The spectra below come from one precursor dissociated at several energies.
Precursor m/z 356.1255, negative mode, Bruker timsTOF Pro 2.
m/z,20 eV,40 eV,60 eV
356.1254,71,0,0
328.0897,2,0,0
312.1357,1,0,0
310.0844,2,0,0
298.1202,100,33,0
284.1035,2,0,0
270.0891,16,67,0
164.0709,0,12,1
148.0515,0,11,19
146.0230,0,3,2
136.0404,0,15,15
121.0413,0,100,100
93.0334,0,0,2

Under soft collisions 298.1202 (C16H16N3O3-) leads; under hard collisions 121.0413 (C6H5N2O-) leads.
Q: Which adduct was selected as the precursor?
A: [M-H]-
Q: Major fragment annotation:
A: 298.1202 C16H16N3O3-; 270.0891 C14H12N3O3-; 164.0709 C9H10NO2-; 148.0515 C7H6N3O-; 136.0404 C7H6NO2-; 121.0413 C6H5N2O-
Q: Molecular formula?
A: C18H19N3O5
Q: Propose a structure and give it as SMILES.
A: CCOc1ncnc2c1CN(C(=O)c1cccc(OCC(=O)O)c1)CC2
